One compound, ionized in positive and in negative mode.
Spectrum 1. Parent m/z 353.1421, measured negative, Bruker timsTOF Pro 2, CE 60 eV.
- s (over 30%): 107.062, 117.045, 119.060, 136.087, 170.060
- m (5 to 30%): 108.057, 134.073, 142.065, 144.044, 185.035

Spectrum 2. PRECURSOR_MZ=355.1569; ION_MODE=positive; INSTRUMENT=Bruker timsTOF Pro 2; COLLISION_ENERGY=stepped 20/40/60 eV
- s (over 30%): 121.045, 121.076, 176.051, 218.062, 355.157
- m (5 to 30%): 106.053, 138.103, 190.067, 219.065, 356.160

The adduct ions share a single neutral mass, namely 354.1494 from 353.1421 as [M-H]-, 354.1496 from 355.1569 as [M+H]+.
Anyone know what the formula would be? C19H19FN4O2. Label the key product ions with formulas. from the [M-H]- precursor, 170.060 C11H8NO-; 136.087 C7H10N3-; 119.060 C7H7N2-; 117.045 C7H5N2-; 107.062 C6H7N2-. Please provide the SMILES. o1c(-c2ccccc2F)cnc1CCC(=O)N1CCCC1c1ncc[nH]1.
